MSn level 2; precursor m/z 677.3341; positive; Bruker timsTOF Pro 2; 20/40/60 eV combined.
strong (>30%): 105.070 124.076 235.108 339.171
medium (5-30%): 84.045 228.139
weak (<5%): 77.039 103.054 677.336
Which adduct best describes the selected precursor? [2M+H]+
What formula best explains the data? C20H22N2O3
Rings/DBs: 11
Suggested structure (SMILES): c1ccccc1C(C)Oc1ccc(NC(=O)C2CCC(=O)N2)c(C)c1
What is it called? N-[2-methyl-4-(1-phenylethoxy)phenyl]-5-oxopyrrolidine-2-carboxamide
